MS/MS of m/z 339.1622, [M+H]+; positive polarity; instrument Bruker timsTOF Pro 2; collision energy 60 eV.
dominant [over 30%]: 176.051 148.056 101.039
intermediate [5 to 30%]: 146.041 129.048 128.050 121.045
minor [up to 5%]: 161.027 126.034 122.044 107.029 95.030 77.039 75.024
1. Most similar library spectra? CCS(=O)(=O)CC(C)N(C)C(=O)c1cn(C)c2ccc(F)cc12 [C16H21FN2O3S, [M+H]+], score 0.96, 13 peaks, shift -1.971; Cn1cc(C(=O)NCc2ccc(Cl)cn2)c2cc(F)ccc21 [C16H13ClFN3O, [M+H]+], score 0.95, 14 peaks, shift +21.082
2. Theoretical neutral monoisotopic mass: 338.1543
3. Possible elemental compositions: C19H19FN4O (+1.9 ppm), C11H23F5N4S (-4.2 ppm), C22H18N4 (+5.3 ppm), C14H19F5N4 (+5.7 ppm); 49 CHNOPSFCl formulas within 10 ppm
4. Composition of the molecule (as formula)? C19H19FN4O
5. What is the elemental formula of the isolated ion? C19H20FN4O+
6. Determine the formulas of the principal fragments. 176.051 C10H7FNO+, 148.056 C9H7FN+, 146.041 C9H5FN+, 128.050 C9H6N+
7. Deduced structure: Cn1cc(C(=O)N2CCC(c3ccncn3)CC2)c2cc(F)ccc21
